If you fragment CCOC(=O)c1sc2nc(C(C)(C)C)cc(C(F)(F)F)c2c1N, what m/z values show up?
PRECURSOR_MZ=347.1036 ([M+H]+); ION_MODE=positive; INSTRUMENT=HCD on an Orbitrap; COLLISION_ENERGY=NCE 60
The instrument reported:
Strong, over 30%: 260.0587	273.0667	275.0825	301.0618
Medium, 5 to 30%: 112.0209	232.0276	245.0353	258.0430	259.0511	286.0384	319.0720
Weak, up to 5%: 70.9946	271.0164	275.1169	276.0662	304.0495
